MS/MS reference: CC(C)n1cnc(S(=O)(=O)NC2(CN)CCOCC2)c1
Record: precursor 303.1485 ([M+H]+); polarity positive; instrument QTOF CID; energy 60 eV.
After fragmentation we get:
ProductMz,norm. int. [%],Annotation
130.992,100,C3H3N2O2S+
67.054,29,C5H7+
77.039,24,C6H5+
97.064,22,C6H9O+
109.077,20,C6H9N2+
173.039,19,C6H9N2O2S+
79.054,18,C6H7+
84.081,11,C5H10N+
